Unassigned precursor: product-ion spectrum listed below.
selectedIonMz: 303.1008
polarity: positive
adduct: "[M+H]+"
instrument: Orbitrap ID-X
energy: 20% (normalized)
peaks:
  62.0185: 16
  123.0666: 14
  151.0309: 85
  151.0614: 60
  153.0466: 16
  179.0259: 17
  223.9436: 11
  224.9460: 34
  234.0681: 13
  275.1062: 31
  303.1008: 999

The [M+H]+ assignment implies a neutral mass of 303.1008 - 1.0073 = 302.0935 Da.
formula_candidates=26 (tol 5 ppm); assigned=C15H15ClN4O; error=+0.3 ppm; rdbe=10
Identify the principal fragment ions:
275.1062 C14H16ClN4+, loss of carbon monoxide (CO)
151.0614 C6H7N4O+, loss of C9H9Cl
151.0309 C9H8Cl+, loss of C6H8N4O
Structural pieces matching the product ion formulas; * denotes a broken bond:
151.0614 *C(=O)N1CCn2ncnc2C1
151.0309 *C1(c2cccc(Cl)c2)CC1
Hence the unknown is O=C(N1CCn2ncnc2C1)C1(c2cccc(Cl)c2)CC1, corresponding to C15H15ClN4O.
